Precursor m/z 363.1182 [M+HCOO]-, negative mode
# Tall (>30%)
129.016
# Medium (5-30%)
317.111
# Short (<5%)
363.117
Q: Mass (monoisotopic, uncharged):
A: 318.1191
Q: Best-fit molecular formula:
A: C14H17F3N2O3
Q: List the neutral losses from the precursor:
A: CH2O2 (formic acid from the adduct) to 317.111
Q: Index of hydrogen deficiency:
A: 6
Q: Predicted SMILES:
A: O=C(NCCOc1ccc(F)cc1F)N1CC(F)CC1CO
Q: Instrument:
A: Bruker timsTOF Pro 2
Q: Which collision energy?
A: 20 eV
Q: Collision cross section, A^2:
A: 178.8
